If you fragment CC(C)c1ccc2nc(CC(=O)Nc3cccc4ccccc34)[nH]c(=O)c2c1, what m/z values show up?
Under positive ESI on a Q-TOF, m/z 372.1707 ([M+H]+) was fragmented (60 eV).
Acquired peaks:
91.0547;0.08, 115.0545;0.21, 116.0509;0.18, 117.0705;0.20, 127.0546;0.17, 130.0655;0.07, 142.0655;0.12, 143.0734;0.28, 144.0807;0.15, 156.0686;0.23, 158.0960;0.25, 166.0662;0.08, 171.0923;1.00, 172.0763;0.72, 174.0915;0.54, 186.0799;0.44, 201.1028;0.20, 338.1285;0.11
Ion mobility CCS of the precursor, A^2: 197.9
